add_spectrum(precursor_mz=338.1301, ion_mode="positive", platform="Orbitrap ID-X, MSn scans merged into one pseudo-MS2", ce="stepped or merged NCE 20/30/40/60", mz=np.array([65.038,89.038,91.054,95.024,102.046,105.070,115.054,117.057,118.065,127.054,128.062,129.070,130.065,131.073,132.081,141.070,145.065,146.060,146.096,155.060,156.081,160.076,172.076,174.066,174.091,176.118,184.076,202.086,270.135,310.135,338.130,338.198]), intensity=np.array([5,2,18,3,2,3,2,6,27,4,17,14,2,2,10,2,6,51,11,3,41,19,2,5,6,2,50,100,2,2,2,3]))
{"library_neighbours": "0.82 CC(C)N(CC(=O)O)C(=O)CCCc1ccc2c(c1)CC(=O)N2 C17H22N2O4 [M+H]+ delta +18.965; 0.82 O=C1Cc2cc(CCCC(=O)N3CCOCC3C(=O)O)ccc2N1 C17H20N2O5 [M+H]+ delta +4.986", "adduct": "[M+H]+", "candidate_formulas": "C19H16FN3O2 (+0.5 ppm), C12H24N3O4PS (+0.9 ppm), C8H21F2N5O5S (-1.0 ppm), C14H19F4N3S (-2.2 ppm), C14H16F5N3O (+4.4 ppm); 31 CHNOPSFCl formulas within 5 ppm", "formula": "C19H16FN3O2", "diagnostic_ions": "91.054 = benzyl/tropylium", "groups": "lactam; benzene ring; aryl fluoride", "smiles": "n1oc(CCCc2ccc3c(c2)CC(=O)N3)nc1-c1ccc(F)cc1"}
